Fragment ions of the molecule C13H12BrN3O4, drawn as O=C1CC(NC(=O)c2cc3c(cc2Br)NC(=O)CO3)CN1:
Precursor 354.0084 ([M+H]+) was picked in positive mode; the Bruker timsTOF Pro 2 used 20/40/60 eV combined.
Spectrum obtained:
strong (>30%): 270.9718 253.9452 84.0447
medium (5-30%): 354.0087 225.9507 149.0476 120.0448
Ion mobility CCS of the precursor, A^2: 176.9
